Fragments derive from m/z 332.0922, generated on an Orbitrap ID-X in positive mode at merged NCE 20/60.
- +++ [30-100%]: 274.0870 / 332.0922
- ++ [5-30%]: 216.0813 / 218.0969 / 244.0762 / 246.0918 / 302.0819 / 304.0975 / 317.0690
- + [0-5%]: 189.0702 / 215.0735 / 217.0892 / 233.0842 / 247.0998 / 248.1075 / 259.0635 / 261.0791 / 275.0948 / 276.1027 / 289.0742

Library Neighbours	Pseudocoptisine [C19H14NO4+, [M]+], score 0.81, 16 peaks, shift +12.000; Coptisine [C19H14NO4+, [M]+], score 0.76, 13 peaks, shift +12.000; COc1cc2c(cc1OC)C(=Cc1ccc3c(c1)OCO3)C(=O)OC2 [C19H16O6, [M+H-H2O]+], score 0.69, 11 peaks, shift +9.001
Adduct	[M]+
Formula	C20H14NO4+
Class	Benzophenanthridine alkaloids / Quaternary benzophenanthridine alkaloids
Np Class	Alkaloids / Tyrosine alkaloids / Isoquinoline alkaloids
Groups	benzene ring; pyridine
Smiles	C[n+]1cc2c3c(ccc2c2ccc4cc5c(cc4c21)OCO5)OCO3
Name	Sanguinarine
